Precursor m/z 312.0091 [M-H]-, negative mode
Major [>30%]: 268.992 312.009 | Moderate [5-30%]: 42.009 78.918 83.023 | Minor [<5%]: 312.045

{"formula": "C10H12BrN5O2", "precursor_ion": "C10H11BrN5O2-", "rdbe": "7", "smiles": "COc1cc(CNc2nn[nH]n2)cc(Br)c1OC", "instrument": "Orbitrap ID-X", "collision_energy": "20% (normalized)"}
